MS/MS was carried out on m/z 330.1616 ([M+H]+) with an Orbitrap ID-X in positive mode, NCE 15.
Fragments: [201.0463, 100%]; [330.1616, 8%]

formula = C20H24ClNO
class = Benzene and substituted derivatives / Diphenylmethanes
groups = tertiary amine; benzene ring; piperidine; aryl chloride
smiles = C(CN1CCCCC1)OC(c1ccccc1)c1ccc(Cl)cc1
name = cloperastine
